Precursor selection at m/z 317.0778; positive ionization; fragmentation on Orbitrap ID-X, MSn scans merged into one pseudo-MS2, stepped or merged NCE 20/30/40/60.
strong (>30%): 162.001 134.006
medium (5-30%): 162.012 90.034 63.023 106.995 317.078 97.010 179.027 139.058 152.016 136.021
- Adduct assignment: [M+H]+
- Neutral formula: C16H16N2OS2
- Fragment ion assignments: 179.027 C8H7N2OS+, 162.001 C8H4NOS+, 139.058 C8H11S+, 136.021 C7H6NS+, 134.006 C7H4NS+, 106.995 C6H3S+
- The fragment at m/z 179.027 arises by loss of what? C8H10S
- Identify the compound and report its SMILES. c1cscc1C(C)(C)CNC(=O)c1ccc2ncsc2c1
